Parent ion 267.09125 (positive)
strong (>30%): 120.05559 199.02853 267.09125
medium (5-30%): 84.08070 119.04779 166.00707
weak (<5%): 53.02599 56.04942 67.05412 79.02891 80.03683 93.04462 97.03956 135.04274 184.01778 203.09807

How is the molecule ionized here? [M+H]+. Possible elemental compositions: C12H20Cl2O2 (-0.2 ppm), C11H20ClO3P (+0.4 ppm), C11H14N4O2S (+0.9 ppm), C9H16FN2O4P (+3.0 ppm), C8H12F2N4O4 (+4.9 ppm); 12 CHNOPSFCl formulas within 5 ppm. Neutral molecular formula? C11H14N4O2S. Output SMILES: CCC1CC1NS(=O)(=O)c1cnc2cccnn12. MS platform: Orbitrap ID-X. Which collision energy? NCE 30%.
